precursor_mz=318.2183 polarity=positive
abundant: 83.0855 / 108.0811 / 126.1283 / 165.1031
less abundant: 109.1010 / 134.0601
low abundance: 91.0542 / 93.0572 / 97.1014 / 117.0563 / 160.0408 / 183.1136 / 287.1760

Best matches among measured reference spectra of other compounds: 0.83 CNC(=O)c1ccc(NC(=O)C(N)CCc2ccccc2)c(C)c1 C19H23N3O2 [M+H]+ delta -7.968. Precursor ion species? [M+H]+. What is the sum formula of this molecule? C18H27N3O2. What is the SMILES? CNC(=O)c1ccc(C)c(NC(=O)C(N)CC2CCCCC2)c1. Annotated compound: 3-(2-amino-3-cyclohexylpropanamido)-N,4-dimethylbenzamide. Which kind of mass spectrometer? Bruker timsTOF Pro 2. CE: 40 eV. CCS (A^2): 180.1.
